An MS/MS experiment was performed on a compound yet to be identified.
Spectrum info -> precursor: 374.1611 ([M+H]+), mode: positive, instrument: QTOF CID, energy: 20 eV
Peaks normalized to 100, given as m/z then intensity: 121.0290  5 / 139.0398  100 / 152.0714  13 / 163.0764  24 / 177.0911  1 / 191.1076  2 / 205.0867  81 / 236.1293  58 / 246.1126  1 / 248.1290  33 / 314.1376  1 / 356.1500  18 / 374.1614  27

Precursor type [M+H]+; M(neutral) = 374.1611 - 1.0073 = 373.1538 Da.
Got 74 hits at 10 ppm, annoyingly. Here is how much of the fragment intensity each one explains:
C17H24FNO7 +0.4 ppm, 94%
C18H20FN5O3 -3.2 ppm, 94%
C20H23NO6 +3.4 ppm, 99%
C18H25F2NO3S +4.0 ppm, 99%
C19H24N3O3P -4.6 ppm, 94%
Coverage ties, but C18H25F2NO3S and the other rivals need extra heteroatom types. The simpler C20H23NO6 is right (+3.4 ppm; RDBE 10).
Assign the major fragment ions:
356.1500 C20H22NO5+, loss of water (H2O)
248.1290 C14H18NO3+, loss of C6H6O3
236.1293 C13H18NO3+, loss of C7H6O3
205.0867 C12H13O3+, loss of C8H11NO3
163.0764 C10H11O2+, loss of C10H13NO4
152.0714 C8H10NO2+, loss of C12H14O4
139.0398 C7H7O3+, loss of C13H17NO3
121.0290 C7H5O2+, loss of C13H19NO4
Possible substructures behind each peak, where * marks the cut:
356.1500 *C(=O)c1cc(CN(C)C(=O)CCc2ccc3c(c2)OCCCO3)oc1C
248.1290 *CN(C)C(=O)CCc1ccc2c(c1)OCCCO2
236.1293 *N(C)C(=O)CCc1ccc2c(c1)OCCCO2
205.0867 *C(=O)CCc1ccc2c(c1)OCCCO2
It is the C20H23NO6 compound drawn as Cc1oc(CN(C)C(=O)CCc2ccc3c(c2)OCCCO3)cc1C(=O)O.
